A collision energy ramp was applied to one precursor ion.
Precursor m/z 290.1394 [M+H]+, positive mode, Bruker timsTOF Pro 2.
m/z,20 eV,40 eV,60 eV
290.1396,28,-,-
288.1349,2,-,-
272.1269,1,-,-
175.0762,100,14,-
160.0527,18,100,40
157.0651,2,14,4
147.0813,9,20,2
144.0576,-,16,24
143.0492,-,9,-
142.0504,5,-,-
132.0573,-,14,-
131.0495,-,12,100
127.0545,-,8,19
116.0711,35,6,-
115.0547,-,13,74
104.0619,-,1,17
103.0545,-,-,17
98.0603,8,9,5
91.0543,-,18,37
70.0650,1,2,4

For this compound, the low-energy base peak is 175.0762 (C11H11O2+) and the high-energy base peak is 131.0495 (C9H7O+).
- Fragment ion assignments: 175.0762 C11H11O2+, 160.0527 C10H8O2+, 157.0651 C11H9O+, 147.0813 C10H11O+, 144.0576 C10H8O+, 132.0573 C9H8O+, 131.0495 C9H7O+, 127.0545 C10H7+
- What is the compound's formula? C16H19NO4
- What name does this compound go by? 1-[2-(3-methoxyphenyl)cyclopropanecarbonyl]pyrrolidine-3-carboxylic acid
- Assigned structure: COc1cccc(C2CC2C(=O)N2CCC(C(=O)O)C2)c1
